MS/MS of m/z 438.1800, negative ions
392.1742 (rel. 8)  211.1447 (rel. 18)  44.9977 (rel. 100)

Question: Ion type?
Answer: [M+HCOO]-
Question: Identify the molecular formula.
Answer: C20H28ClN3O3
Question: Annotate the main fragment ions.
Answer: 392.1742 C20H27ClN3O3-; 211.1447 C11H19N2O2-
Question: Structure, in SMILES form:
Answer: CC(=O)N1CCN(C(=O)NCCc2ccc(Cl)cc2)CCC12CCOCC2
Question: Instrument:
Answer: Orbitrap ID-X
Question: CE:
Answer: 20% (normalized)
